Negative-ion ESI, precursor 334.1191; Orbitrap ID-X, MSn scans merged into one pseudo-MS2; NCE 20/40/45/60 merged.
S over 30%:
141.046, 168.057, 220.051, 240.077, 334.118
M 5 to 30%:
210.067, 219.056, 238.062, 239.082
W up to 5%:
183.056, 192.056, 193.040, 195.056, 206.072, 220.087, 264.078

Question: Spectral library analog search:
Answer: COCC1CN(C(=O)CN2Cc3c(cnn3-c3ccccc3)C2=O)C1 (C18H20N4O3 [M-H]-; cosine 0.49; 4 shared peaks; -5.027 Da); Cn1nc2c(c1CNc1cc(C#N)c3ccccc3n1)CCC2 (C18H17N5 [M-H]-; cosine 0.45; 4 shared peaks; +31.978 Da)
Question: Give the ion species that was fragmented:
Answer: [M-H]-
Question: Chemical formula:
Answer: C19H17N3O3
Question: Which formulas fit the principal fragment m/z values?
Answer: 240.077 C13H10N3O2-; 239.082 C14H11N2O2-; 238.062 C13H8N3O2-; 220.051 C13H6N3O-; 219.056 C14H7N2O-; 210.067 C12H8N3O-; 206.072 C13H8N3-; 141.046 C9H5N2-
Question: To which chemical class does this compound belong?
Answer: Organoheterocyclic compounds > Diazanaphthalenes > Benzodiazines
Question: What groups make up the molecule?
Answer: alcohol; benzene ring; furan; pyrimidine
Question: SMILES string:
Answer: Cc1ccc(CNc2ncnc3ccc(-c4ccc(CO)o4)cc23)o1
